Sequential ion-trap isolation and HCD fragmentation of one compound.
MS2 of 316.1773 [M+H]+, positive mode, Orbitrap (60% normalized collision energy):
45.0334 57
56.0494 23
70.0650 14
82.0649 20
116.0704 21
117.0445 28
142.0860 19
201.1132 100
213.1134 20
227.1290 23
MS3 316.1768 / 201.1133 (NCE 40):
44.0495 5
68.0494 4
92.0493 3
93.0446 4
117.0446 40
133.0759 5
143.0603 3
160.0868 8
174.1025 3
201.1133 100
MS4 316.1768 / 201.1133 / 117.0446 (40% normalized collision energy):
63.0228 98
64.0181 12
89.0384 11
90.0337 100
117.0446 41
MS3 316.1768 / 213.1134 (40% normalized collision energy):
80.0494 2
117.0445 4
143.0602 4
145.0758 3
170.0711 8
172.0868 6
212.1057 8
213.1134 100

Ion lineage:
C16H22N5O2+, minus C5H9NO2 gives C11H13N4+, minus C4H8N2 gives C7H5N2+
C16H22N5O2+, minus C4H9NO2 gives C12H13N4+
MolecularFormula: C16H21N5O2
SMILES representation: COCC(=O)N1CCN(c2cc(-n3cccc3)nc(C)n2)CC1
